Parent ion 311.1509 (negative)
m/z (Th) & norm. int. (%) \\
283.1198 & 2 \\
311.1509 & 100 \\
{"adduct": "[M-H]-", "candidate_formulas": "C13H25FO7 (-0.8 ppm), C12H21ClN8 (+1.3 ppm), C17H20N4O2 (-1.4 ppm), C10H20N10S (-3.6 ppm); 16 CHNOPSFCl formulas within 5 ppm", "formula": "C17H20N4O2", "rdbe": "10", "groups": "amide, secondary amine, benzene ring, pyrrolidine, pyrimidine", "smiles": "Cc1nc2cc(C(=O)NC3CCNC34CCC4)ccc2c(=O)[nH]1", "instrument": "Orbitrap ID-X", "collision_energy": "20% (normalized)"}
